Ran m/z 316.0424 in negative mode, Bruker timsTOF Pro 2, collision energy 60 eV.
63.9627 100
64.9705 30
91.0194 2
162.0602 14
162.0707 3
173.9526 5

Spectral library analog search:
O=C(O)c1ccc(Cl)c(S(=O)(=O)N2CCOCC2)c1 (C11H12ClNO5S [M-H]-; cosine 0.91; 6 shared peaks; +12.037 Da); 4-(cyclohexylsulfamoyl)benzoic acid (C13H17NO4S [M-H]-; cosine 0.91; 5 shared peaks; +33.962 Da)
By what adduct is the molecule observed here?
[M-H]-
Which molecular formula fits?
C13H16ClNO4S
What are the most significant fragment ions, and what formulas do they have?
162.0602 C6H12NO2S-, 64.9705 HO2S-, 63.9627 O2S-
What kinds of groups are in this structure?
carboxylic acid, sulfonamide, benzene ring, aryl chloride
Proposed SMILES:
C1CCCCN(S(=O)(=O)c2cc(C(=O)O)ccc2Cl)C1
